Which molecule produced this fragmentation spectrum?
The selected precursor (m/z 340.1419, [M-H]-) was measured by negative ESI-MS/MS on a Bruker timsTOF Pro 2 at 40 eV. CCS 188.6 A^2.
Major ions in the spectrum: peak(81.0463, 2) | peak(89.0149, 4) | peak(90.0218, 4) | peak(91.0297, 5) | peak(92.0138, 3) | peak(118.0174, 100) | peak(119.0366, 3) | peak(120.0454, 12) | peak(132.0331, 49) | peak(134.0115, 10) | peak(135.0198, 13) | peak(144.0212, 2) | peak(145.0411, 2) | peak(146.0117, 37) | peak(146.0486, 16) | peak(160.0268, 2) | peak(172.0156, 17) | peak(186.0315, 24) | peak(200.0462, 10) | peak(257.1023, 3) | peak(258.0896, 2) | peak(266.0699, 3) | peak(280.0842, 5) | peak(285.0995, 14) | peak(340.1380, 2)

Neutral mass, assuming [M-H]-: 340.1419 + 1.0073 = 341.1492 Da.
Q: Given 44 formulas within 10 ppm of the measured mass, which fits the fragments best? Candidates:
C17H19N5O3 +1.1 ppm, 100%
C12H20ClN9O +3.6 ppm, 100%
C11H20N9O2P +4.2 ppm, 100%
Tied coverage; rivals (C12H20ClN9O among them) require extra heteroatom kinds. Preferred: C17H19N5O3, +1.1 ppm, RDBE 11.
Fragment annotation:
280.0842 C14H10N5O2-, loss of C3H8O
200.0462 C10H6N3O2-, loss of C7H12N2O
186.0315 C9H4N3O2-, loss of C8H14N2O
172.0156 C8H2N3O2-, loss of C9H16N2O
120.0454 C7H6NO-, loss of C10H12N4O2
91.0297 C5H3N2-, loss of C12H15N3O3
89.0149 C5HN2-, loss of C12H17N3O3
Output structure CCc1noc2ncc(C(=O)NC3CCOC3c3ccnn3C)cc12, formula C17H19N5O3.
